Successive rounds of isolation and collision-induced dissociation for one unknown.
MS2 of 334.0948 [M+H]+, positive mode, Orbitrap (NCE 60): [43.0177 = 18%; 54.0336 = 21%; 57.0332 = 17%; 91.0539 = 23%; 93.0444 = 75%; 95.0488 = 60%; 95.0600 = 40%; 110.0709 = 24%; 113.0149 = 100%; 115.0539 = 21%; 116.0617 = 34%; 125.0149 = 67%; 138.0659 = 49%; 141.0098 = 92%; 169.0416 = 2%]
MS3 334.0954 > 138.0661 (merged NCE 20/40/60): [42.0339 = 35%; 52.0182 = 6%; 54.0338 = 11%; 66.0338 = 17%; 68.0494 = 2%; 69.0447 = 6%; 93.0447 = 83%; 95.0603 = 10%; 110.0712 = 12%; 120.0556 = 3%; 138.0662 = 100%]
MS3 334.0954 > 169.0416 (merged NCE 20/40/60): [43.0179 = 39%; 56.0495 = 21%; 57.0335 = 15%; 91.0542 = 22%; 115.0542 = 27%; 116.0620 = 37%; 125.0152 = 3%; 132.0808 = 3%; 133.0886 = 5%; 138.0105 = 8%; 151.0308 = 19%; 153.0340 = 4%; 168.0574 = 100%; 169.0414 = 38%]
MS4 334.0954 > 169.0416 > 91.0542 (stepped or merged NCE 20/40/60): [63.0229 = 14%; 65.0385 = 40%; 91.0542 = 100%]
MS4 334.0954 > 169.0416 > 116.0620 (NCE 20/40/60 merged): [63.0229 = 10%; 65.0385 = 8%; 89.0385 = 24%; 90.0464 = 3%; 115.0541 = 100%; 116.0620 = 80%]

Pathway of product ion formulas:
C16H17ClN3O3+ -(C10H9ClO2)-> C6H8N3O+
C16H17ClN3O3+ -(C7H7N3O2)-> C9H10ClO+ -(ClH2O)-> C9H8+
What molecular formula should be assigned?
C16H16ClN3O3
Putative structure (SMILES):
C(CC)(NC(=O)c1ccnc(C)n1)(C(=O)O)c1ccc(Cl)cc1
